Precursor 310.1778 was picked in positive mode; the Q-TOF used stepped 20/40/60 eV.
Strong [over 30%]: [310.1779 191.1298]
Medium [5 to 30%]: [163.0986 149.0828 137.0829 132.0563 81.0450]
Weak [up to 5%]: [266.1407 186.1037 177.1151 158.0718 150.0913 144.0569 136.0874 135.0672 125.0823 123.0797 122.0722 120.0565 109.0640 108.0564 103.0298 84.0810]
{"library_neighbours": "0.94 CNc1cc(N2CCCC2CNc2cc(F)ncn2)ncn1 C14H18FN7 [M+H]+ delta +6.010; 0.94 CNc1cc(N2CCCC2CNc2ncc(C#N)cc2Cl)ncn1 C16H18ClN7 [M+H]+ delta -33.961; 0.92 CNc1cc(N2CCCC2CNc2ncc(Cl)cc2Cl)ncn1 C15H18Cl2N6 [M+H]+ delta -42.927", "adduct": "[M+H]+", "candidate_formulas": "C16H19N7 (+1.1 ppm), C13H28FN3S2 (-1.1 ppm), C15H24ClN5 (-4.9 ppm); 22 CHNOPSFCl formulas within 10 ppm", "formula": "C16H19N7", "precursor_ion": "C16H20N7+", "rdbe": "11", "groups": "nitrile, pyridine, pyrrolidine, pyrimidine", "smiles": "CNc1cc(N2CCCC2CNc2cccc(C#N)n2)ncn1"}
